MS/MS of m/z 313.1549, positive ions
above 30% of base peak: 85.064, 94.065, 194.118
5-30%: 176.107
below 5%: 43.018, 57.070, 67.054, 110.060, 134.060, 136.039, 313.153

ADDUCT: [M+H]+
FORMULA: C18H20N2O3
GROUPS: urea; benzene ring
SMILES: O=C(Nc1ccccc1)Nc1ccccc1OCC1CCCO1
INSTRUMENT: Orbitrap ID-X
COLLISION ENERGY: NCE 20
